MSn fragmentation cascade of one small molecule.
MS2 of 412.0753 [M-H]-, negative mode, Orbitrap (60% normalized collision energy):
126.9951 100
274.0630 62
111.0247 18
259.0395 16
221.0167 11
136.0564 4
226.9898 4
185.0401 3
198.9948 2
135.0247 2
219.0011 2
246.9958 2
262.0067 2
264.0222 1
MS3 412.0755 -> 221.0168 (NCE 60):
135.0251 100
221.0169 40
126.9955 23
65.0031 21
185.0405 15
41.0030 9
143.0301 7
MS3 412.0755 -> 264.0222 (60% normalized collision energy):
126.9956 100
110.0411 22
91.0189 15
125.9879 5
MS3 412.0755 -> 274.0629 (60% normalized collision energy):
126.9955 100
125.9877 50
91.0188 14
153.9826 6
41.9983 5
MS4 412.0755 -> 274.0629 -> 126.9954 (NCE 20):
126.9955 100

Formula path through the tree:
C22H16ClFNO4- -(C6H9FO3)-> C16H7ClNO-
C22H16ClFNO4- -(C7H3FO2)-> C15H13ClNO2- -(C9H9NO)-> C6H4ClO-
Q: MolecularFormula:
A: C22H17ClFNO4
Q: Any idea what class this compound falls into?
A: Benzene and substituted derivatives / Benzoic acids and derivatives
Q: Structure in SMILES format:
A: N(C(=O)c1cc(Cl)ccc1Oc1ccc(F)cc1)C(C)c1ccc(C(=O)O)cc1
